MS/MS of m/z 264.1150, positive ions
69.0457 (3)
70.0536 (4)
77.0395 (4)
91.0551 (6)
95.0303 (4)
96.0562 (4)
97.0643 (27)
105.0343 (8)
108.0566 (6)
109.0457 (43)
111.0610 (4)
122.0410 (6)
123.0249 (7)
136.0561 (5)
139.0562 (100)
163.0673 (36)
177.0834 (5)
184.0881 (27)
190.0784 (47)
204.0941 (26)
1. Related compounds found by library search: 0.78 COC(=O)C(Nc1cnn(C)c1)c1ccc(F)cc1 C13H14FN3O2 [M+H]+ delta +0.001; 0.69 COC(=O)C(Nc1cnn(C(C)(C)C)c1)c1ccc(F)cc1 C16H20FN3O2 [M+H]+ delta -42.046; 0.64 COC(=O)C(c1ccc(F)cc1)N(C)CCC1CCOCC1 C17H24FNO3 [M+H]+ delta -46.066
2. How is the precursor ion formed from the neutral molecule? [M+H]+
3. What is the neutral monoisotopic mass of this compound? 263.1070
4. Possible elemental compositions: C8H17F4N3S (-0.8 ppm), C10H15F2N3O3 (-1.6 ppm), C13H14FN3O2 (+2.7 ppm), C16H13N3O (+7.1 ppm), C8H17N5O3S (+9.6 ppm); 15 CHNOPSFCl formulas within 10 ppm
5. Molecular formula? C13H14FN3O2
6. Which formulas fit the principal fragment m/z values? 204.0941 C11H11FN3+; 190.0784 C10H9FN3+; 139.0562 C8H8FO+; 136.0561 C8H7FN+; 123.0249 C7H4FO+; 122.0410 C7H5FN+; 109.0457 C7H6F+; 96.0562 C4H6N3+
7. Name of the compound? methyl 2-(2-fluorophenyl)-2-[(1-methyl-1H-pyrazol-4-yl)amino]acetate
8. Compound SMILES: COC(=O)C(Nc1cnn(C)c1)c1ccccc1F
9. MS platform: Bruker timsTOF Pro 2
10. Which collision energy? 40 eV
11. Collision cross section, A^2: 160.0
